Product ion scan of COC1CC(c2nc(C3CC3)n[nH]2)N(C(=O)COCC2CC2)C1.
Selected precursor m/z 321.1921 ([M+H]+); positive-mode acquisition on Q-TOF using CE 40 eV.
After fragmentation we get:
over 30%: 160.087 [C9H10N3+], 74.060 [C3H8NO+], 110.071 [C5H8N3+], 136.087 [C7H10N3+], 132.066 [C5H10NO3+]
5 to 30%: 177.114 [C9H13N4+], 209.140 [C10H17N4O+], 100.076 [C5H10NO+]
Ion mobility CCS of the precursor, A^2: 179.1
